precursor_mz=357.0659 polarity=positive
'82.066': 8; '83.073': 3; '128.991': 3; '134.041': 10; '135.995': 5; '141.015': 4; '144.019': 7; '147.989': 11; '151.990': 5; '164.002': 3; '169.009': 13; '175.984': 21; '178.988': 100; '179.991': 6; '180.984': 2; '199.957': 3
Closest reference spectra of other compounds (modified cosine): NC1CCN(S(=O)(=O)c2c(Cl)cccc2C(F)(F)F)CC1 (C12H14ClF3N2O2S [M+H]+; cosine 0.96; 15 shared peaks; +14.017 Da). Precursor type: [M+H]+. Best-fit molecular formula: C13H16ClF3N2O2S. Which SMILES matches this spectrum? CNC1CCN(S(=O)(=O)c2c(Cl)cccc2C(F)(F)F)CC1. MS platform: Bruker timsTOF Pro 2. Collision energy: 60 eV.
